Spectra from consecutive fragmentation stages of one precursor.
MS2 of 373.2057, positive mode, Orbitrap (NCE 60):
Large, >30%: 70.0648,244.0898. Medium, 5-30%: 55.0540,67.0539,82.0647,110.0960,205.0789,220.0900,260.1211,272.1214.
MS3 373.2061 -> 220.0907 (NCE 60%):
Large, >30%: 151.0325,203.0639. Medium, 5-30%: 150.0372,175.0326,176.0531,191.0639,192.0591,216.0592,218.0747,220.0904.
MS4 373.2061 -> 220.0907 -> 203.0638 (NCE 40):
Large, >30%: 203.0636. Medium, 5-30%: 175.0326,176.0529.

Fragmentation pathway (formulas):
C20H29N4OS+ -(C9H15NO)-> C11H14N3S+ -(H3N)-> C11H11N2S+
Ionized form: [M+H]+. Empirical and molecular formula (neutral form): C20H28N4OS. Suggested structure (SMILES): s1c2c(c3c(NC4CCN(C5CCOCC5)C4)nc(C)nc13)CCCC2.
